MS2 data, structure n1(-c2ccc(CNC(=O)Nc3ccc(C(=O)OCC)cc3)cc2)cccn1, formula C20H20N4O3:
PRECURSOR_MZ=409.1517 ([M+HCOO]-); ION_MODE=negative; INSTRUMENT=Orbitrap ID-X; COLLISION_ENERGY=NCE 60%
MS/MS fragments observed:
44.9978 40 CHO2-
91.0425 302 C6H5N-
92.0503 144 C6H6N-
135.0325 999 C7H5NO2-
136.0403 240 C7H6NO2-
164.0717 772 C9H10NO2-
